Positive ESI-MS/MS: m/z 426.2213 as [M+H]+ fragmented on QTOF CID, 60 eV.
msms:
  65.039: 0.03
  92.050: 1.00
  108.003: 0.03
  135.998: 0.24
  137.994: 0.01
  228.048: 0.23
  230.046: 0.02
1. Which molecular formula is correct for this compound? C24H31N3O2S
2. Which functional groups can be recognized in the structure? amide, thioether, benzene ring, pyridine, piperazine
3. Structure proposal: CC1CN(C(=O)C(C)(C)C)CC(C)N1C(=O)c1ccc(SCc2cccnc2)cc1
